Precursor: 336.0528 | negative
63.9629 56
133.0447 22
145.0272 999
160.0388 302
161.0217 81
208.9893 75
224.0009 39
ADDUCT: [M-H]-
FORMULA: C13H14F3NO4S
FRAGMENTS: 224.0009 C7H5F3NO2S-, 208.9893 C7H4F3O2S-, 145.0272 C7H4F3-, 63.9629 O2S-
SMILES: O=C(O)C1CCN(S(=O)(=O)c2cccc(C(F)(F)F)c2)CC1
INSTRUMENT: Bruker timsTOF Pro 2
COLLISION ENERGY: 60 eV
CCS: 172.3
